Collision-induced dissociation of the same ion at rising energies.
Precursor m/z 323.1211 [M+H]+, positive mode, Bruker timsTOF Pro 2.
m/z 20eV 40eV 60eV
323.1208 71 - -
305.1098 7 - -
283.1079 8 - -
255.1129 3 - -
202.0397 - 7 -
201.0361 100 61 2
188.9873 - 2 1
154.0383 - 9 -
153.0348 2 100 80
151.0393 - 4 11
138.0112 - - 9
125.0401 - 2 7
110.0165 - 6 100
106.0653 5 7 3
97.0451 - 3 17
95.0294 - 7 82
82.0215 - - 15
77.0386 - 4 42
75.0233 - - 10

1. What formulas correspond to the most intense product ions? 201.0361 C9H7F2O3+; 153.0348 C8H6FO2+; 151.0393 C8H7O3+; 77.0386 C6H5+; 75.0233 C6H3+
2. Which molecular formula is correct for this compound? C16H16F2N2O3
3. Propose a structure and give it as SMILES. COc1ccc(C(=O)NCc2cccc(C)n2)c(OC(F)F)c1
4. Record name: 2-(difluoromethoxy)-4-methoxy-N-[(6-methylpyridin-2-yl)methyl]benzamide
